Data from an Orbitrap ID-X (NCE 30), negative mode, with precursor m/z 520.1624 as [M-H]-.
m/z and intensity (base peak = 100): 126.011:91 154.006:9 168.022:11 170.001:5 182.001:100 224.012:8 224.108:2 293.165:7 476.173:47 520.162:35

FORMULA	C28H28ClN3O5
SMILES	O=C(COCC(=O)N1CCN(C(c2ccccc2)c2ccccc2)CC1)Nc1ccc(Cl)cc1C(=O)O
